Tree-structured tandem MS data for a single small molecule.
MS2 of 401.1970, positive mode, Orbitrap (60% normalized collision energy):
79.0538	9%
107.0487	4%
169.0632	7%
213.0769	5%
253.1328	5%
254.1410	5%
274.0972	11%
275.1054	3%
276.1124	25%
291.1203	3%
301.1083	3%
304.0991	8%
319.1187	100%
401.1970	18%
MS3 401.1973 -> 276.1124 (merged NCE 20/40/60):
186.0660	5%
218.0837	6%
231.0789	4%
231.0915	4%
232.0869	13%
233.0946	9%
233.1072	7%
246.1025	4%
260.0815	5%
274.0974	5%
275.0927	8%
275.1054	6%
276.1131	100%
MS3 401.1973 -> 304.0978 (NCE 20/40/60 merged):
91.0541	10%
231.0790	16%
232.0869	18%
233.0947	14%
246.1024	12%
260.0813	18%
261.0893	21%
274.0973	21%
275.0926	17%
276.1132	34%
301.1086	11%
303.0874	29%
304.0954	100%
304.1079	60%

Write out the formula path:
C24H25N4O2+ -(C7H11NO)-> C17H14N3O+
ADDUCT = [M+H]+
FORMULA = C24H24N4O2
SMILES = Cc1ccc(-n2[nH]c3c(cnc4ccc(C(=O)NC5CCCCC5)cc43)c2=O)cc1
